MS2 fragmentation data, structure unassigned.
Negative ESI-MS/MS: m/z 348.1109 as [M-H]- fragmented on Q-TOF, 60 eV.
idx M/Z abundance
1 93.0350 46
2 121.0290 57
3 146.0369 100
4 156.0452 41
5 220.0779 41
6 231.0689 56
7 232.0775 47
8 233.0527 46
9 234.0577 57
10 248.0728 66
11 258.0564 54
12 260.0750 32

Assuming [M-H]-, subtracting the adduct gives 348.1109 + 1.0073 = 349.1182 Da for the neutral.
Candidates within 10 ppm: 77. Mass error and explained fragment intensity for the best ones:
C13H18F3N5OS -0.7 ppm, 94%
C18H15N5O3 +2.0 ppm, 100%
C13H16ClN9O +4.4 ppm, 92%
C12H16N9O2P +4.9 ppm, 100%
C16H12FN9 -5.1 ppm, 95%
Tied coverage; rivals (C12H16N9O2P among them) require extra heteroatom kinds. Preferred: C18H15N5O3, +2.0 ppm, RDBE 14.
Working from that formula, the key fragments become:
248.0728 C16H10NO2-, loss of C2H4N4O
234.0577 C15H8NO2-, loss of C3H6N4O
232.0775 C16H10NO-, loss of C2H4N4O2
220.0779 C15H10NO-, loss of C3H4N4O2
156.0452 C10H6NO-, loss of C8H8N4O2
Product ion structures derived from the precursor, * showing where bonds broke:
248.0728 *c1cccc(NC(=O)c2c(C)oc3ccc(*)cc23)c1
The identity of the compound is COc1ccc2oc(C)c(C(=O)Nc3cccc(-c4nnn[nH]4)c3)c2c1, formula C18H15N5O3.
